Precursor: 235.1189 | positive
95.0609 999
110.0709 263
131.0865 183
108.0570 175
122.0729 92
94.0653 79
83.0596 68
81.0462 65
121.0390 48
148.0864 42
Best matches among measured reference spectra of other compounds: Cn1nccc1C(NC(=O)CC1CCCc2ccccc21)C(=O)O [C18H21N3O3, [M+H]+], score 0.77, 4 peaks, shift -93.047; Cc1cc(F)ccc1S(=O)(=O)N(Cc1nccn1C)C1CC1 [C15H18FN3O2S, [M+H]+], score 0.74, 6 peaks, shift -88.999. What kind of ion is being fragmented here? [M+H-CH3OH]+. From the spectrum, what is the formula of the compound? C12H18N4O3. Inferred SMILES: C(=O)(NC)C1CN(C(=O)C(OC)c2cnn(C)c2)C1. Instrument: Bruker timsTOF Pro 2. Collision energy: 40 eV. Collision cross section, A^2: 234.1.
